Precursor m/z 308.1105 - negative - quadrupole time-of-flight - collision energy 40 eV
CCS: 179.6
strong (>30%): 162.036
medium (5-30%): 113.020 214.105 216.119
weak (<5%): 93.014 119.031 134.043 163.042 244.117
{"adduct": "[M-H]-", "neutral_mass": "309.1176", "precursor_ion": "C16H16F2NO3-", "fragments": "216.119 C14H15FN-; 162.036 C9H5FNO-; 113.020 C6H3F2-; 93.014 C6H2F-", "formula": "C16H17F2NO3", "rdbe": "8", "groups": "carboxylic acid; amide; benzene ring; pyrrolidine; aryl fluoride", "smiles": "O=C(O)C1CC2CCCCC2N1C(=O)c1cccc(F)c1F"}
